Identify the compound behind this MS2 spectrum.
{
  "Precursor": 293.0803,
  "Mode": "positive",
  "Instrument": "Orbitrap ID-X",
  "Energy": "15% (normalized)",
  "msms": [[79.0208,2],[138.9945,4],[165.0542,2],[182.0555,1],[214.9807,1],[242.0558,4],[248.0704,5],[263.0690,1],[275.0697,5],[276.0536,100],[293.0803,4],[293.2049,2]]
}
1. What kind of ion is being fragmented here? [M+H]+
2. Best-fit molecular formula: C13H13ClN4O2
3. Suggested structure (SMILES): CCn1cc(NC(=O)c2ccc(Cl)cc2)c(C(N)=O)n1
